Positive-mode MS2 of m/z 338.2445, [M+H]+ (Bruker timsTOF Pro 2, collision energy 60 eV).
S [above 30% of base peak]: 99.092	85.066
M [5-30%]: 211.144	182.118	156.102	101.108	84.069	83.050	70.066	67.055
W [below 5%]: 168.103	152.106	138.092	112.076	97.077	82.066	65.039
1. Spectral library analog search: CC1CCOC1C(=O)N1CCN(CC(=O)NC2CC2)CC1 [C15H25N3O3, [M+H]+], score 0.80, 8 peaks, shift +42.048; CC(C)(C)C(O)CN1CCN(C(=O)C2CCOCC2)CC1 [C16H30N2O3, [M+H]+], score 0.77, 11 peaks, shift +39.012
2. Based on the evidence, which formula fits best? C18H31N3O3
3. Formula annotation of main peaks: 156.102 C8H14NO2+, 101.108 C5H13N2+, 99.092 C5H11N2+, 85.066 C5H9O+, 84.069 C4H8N2+, 83.050 C5H7O+, 70.066 C4H8N+, 67.055 C5H7+
4. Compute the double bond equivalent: 5
5. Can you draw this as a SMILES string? CC1CCCCN1C(=O)CN1CCN(C(=O)C2CCOCC2)CC1
